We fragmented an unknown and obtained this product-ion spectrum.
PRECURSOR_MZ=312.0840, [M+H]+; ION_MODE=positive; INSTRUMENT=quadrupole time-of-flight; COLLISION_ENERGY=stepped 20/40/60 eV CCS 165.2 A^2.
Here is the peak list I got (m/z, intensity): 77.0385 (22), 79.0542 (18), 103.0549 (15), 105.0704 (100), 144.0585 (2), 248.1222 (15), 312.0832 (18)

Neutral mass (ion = [M+H]+): 312.0840 - 1.0073 = 311.0767 Da.
58 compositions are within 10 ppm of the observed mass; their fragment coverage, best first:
C13H17N3O2S2 +1.6 ppm, 100%
C10H18FN3O3S2 -2.1 ppm, 100%
C12H19ClFNO3S +2.9 ppm, 100%
C10H15F2N3O4S +5.1 ppm, 100%
Fragment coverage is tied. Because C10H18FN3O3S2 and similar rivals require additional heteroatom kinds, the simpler C13H17N3O2S2 is chosen (+1.6 ppm; RDBE 7).
Assigned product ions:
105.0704 C8H9+, loss of C5H9N3O2S2
103.0549 C8H7+, loss of C5H11N3O2S2
79.0542 C6H7+, loss of C7H11N3O2S2
77.0385 C6H5+, loss of C7H13N3O2S2; phenyl
Cleaved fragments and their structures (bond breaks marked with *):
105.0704 *CCc1ccccc1
103.0549 *CCc1ccccc1
79.0542 *c1ccccc1
77.0385 *c1ccccc1
The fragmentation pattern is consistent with CC(C)c1nnc(NS(=O)(=O)CCc2ccccc2)s1, formula C13H17N3O2S2.
